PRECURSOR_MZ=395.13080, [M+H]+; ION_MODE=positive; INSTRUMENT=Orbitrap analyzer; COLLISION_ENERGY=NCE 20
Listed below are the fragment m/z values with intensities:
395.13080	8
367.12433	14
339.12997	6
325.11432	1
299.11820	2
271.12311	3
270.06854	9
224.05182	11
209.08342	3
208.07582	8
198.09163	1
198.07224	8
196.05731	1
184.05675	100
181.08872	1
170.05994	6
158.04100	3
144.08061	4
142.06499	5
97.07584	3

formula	C21H16F2N4O2
rdbe	15
smiles	Cc1c(C(=O)Nc2cccc3ccccc23)nnn1-c1ccc(OC(F)F)cc1
name	1-[4-(difluoromethoxy)phenyl]-5-methyl-N-(1-naphthyl)-1H-1,2,3-triazole-4-carboxamide
